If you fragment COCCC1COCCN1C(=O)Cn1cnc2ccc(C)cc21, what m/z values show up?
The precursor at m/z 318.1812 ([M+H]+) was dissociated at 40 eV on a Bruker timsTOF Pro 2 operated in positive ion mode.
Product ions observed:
strong (>30%): 86.0605 100.0760 145.0762
medium (5-30%): 98.0603 112.0761 130.0867 158.0813 173.0713 258.1240 286.1550 318.1814
weak (<5%): 70.0657 84.0449 84.0814 118.0653 128.0710 216.1132
